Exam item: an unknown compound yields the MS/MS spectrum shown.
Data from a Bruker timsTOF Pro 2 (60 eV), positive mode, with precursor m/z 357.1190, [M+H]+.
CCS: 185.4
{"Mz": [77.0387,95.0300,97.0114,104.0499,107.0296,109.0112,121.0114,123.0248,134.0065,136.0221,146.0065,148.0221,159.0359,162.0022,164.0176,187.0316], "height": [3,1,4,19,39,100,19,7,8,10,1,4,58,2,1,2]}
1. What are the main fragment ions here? 159.0359 C9H4FN2+, 136.0221 C7H6NS+, 109.0112 C6H5S+
2. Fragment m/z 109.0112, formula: C6H5S+
3. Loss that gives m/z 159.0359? C9H14N2OS
4. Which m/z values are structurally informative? 77.0387 = phenyl
5. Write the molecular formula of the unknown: C18H17FN4OS
6. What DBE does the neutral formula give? 12
7. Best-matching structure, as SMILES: CN(C)C(CNc1oc(-c2ccccc2F)nc1C#N)c1cccs1
